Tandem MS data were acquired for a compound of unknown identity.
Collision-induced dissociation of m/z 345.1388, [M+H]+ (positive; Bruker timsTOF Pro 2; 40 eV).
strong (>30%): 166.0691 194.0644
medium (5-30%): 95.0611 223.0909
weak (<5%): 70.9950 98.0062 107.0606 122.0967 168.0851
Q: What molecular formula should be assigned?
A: C17H20N4O2S
Q: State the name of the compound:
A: 2-[(2-cyclopentyl-4-methyl-1,3-thiazol-5-yl)formamido]-N-(pyridin-3-yl)acetamide
Q: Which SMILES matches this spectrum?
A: Cc1nc(C2CCCC2)sc1C(=O)NCC(=O)Nc1cccnc1
